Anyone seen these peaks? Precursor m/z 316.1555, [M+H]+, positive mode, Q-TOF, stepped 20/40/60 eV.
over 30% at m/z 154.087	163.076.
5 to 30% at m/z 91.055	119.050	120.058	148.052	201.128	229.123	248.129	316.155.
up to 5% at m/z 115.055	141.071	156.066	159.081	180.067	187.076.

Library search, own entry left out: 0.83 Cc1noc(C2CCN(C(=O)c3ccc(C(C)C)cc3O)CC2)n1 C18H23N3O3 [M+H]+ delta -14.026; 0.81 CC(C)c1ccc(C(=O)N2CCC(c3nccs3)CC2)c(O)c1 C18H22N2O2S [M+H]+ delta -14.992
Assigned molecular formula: C18H21NO4
Report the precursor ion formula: C18H22NO4+
Assign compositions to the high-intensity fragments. 163.076 C10H11O2+; 154.087 C8H12NO2+; 148.052 C9H8O2+; 120.058 C8H8O+; 119.050 C8H7O+
How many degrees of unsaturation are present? 9
Any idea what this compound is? 2-[2-(furan-2-yl)morpholine-4-carbonyl]-5-(propan-2-yl)phenol
Structure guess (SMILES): c1(C(=O)N2CCOC(c3ccco3)C2)ccc(C(C)C)cc1O
